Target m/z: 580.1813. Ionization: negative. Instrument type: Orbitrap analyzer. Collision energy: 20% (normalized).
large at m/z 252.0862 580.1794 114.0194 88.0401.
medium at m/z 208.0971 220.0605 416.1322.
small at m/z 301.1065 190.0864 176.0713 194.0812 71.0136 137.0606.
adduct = [M-H]-
formula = C30H31NO11
groups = carboxylic acid, ester, amide, phenol, methoxy, benzene ring
smiles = COc1cc(C)c(C(=O)Oc2cc(C)c(C(=O)Oc3cc(C)c(C(=O)NC(C)C(=O)O)c(O)c3)c(OC)c2)c(OC)c1
name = Amidepsine E
